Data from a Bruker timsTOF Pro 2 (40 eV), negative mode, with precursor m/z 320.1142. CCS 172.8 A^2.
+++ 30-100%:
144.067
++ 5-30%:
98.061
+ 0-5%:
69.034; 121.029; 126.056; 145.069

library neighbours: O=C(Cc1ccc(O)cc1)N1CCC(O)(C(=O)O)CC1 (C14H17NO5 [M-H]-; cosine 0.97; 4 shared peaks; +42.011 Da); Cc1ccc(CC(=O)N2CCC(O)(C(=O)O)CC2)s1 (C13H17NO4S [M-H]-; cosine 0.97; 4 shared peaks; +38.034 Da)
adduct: [M-H]-
formula: C16H19NO6
precursor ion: C16H18NO6-
smiles: O=C(Cc1ccc2c(c1)OCCO2)N1CCC(O)(C(=O)O)CC1
name: 1-[2-(2,3-dihydro-1,4-benzodioxin-6-yl)acetyl]-4-hydroxypiperidine-4-carboxylic acid
